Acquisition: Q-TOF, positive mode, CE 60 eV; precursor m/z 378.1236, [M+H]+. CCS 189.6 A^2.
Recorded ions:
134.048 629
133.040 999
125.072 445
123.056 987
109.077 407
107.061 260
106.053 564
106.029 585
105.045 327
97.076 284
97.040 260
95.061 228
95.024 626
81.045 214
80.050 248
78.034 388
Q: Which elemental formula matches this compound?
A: C16H19N5O4S
Q: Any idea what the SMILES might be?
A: CCn1cc(C2OCCC2NS(=O)(=O)c2cnc3onc(C)c3c2)cn1
